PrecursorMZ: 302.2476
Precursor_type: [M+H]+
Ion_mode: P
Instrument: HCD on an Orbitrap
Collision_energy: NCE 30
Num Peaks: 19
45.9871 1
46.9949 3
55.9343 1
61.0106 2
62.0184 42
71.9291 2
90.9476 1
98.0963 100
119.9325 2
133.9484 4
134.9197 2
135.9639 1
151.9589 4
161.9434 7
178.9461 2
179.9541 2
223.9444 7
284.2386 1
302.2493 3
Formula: C20H31NO
Deduced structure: OC(CCN1CCCCC1)(c1ccccc1)C1CCCCC1
Compound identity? trihexyphenidyl
